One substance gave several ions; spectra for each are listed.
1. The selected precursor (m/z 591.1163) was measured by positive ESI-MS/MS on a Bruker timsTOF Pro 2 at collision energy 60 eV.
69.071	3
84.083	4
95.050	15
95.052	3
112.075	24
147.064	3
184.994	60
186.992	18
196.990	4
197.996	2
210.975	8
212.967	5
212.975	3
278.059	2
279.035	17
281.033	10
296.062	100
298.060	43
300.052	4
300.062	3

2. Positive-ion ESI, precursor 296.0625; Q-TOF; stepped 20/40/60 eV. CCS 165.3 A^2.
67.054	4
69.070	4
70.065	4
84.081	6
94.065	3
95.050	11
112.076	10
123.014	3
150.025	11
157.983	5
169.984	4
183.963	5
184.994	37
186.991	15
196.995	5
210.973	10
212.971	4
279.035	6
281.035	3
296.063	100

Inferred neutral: 295.0545 from 591.1163 as [2M+H]+, 295.0552 from 296.0625 as [M+H]+
1. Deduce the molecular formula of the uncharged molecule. C13H14ClN3OS
2. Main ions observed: from the [M+H]+ precursor, 184.994 C7H6ClN2S+, 150.025 C7H6N2S+, 112.076 C6H10NO+, 95.050 C6H7O+, 84.081 C5H10N+
3. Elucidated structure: O=C1CCCC(CNc2nc3cc(Cl)ccc3s2)N1
4. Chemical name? (6R)-6-{[(5-chloro-1,3-benzothiazol-2-yl)amino]methyl}piperidin-2-one
